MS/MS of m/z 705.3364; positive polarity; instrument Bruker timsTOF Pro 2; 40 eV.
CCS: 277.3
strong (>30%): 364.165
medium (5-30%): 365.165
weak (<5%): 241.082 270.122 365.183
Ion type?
[2M+Na]+
Deduce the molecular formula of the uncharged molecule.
C19H23N3O3
Candidate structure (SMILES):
CC(c1ccco1)N(C(=O)c1cc(N2CCOCC2)ccn1)C1CC1
